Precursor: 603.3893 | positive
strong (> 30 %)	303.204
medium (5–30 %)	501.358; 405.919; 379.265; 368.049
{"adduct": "[2M+H]+", "neutral_mass": "301.1903", "formula": "C16H23N5O", "precursor_ion": "C32H47N10O2+", "instrument": "Bruker timsTOF Pro 2", "collision_energy": "20 eV", "ccs": "237.9"}
